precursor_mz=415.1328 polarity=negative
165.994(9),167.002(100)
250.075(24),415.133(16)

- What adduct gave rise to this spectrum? [M-H]-
- Which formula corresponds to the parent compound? C21H22ClFN4O2
- What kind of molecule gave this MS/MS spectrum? Benzoic acids and derivatives
- Structure, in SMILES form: O=C(NCCN1CCC(n2c(=O)[nH]c3cc(Cl)ccc32)CC1)c1ccc(F)cc1
- Identify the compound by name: Halopemide
- MS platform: Orbitrap ID-X
- Energy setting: 45% (normalized)
